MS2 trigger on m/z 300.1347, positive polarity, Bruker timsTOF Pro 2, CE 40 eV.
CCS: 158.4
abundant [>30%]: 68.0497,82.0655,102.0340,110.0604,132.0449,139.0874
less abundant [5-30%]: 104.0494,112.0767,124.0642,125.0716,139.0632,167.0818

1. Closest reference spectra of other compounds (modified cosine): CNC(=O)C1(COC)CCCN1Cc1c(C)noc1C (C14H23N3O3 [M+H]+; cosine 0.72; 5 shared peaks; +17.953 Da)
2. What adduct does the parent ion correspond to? [M+H]+
3. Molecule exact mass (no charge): 299.1270
4. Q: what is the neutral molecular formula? C16H17N3O3
5. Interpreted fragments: 139.0874 C7H11N2O+; 132.0449 C8H6NO+; 110.0604 C6H8NO+
6. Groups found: amide; nitrile; benzene ring
7. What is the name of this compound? 2-(3-cyanophenoxy)-N-[(3,5-dimethyl-1,2-oxazol-4-yl)methyl]-N-methylacetamide
8. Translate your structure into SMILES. Cc1noc(C)c1CN(C)C(=O)COc1cccc(C#N)c1
